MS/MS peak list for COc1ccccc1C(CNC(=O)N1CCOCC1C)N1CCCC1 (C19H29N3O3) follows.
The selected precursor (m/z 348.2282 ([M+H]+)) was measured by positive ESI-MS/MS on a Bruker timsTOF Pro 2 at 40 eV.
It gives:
strong (>30%): 70.029 72.045 128.071
medium (5-30%): 72.082 100.076 102.092 176.071
weak (<5%): 121.065 161.048 277.155
